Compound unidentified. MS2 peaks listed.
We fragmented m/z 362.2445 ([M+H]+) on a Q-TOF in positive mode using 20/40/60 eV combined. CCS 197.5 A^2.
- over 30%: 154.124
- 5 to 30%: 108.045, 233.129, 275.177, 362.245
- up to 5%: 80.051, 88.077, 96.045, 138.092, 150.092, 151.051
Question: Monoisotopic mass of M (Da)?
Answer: 361.2365
Question: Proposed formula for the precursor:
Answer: C20H32N3O3+
Question: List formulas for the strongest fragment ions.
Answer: 233.129 C13H17N2O2+; 154.124 C9H16NO+; 108.045 C6H6NO+
Question: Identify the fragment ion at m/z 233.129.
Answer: C13H17N2O2+
Question: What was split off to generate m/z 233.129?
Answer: C7H15NO
Question: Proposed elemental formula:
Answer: C20H31N3O3
Question: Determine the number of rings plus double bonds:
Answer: 7
Question: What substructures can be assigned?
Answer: amide; tertiary amine; pyridine; morpholine
Question: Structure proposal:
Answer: CC(C)Oc1ccc(CNC(=O)CC2(N3CCOCC3)CCCC2)cn1
